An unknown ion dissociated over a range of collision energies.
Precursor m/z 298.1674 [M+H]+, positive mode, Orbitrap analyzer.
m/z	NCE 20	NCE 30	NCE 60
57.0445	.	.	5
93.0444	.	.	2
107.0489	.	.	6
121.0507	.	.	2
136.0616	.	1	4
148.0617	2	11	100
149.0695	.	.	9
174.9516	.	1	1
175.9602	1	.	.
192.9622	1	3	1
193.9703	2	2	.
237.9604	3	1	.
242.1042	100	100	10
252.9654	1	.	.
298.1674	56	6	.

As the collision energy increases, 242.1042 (C12H12N5O+) gives way to 148.0617 (C6H6N5+) as the dominant ion.
{"fragments": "242.1042 C12H12N5O+; 148.0617 C6H6N5+", "formula": "C16H19N5O", "smiles": "CC(C)(C)n1nc(Cc2ccccc2O)c2c(N)ncnc21", "name": "2OH-BNPP1"}
